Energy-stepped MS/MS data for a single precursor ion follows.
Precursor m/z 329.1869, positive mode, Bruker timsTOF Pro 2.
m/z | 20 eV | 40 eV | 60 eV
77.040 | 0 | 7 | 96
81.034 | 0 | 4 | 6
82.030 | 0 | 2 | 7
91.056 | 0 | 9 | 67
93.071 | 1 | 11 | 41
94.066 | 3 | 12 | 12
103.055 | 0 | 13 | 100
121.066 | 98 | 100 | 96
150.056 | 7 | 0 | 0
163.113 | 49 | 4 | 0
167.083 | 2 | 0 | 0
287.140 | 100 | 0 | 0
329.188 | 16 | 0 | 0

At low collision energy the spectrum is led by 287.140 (C16H19N2O3+); at high energy, 103.055 (C8H7+) takes over.
1. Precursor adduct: [M+H]+
2. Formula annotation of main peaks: 287.140 C16H19N2O3+, 163.113 C11H15O+, 121.066 C8H9O+, 103.055 C8H7+, 94.066 C6H8N+, 93.071 C7H9+, 91.056 C7H7+, 77.040 C6H5+
3. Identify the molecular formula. C19H24N2O3
4. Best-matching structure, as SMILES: Cc1cc(C2(C(=O)NCCc3ccc(OC(C)C)cc3)CC2)on1
